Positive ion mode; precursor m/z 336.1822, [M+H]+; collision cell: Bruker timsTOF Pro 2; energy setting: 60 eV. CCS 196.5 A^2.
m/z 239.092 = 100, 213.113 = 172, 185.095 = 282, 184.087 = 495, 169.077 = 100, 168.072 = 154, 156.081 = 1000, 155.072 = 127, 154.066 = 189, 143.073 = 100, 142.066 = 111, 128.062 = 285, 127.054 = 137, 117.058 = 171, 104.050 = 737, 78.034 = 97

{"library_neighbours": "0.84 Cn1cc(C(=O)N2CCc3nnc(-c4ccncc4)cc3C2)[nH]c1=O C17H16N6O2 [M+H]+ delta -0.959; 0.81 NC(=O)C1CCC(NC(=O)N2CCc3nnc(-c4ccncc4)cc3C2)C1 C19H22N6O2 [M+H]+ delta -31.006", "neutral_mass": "335.1746", "formula": "C19H21N5O", "smiles": "O=C(NC1CC=CCC1)N1CCc2nnc(-c3ccncc3)cc2C1"}
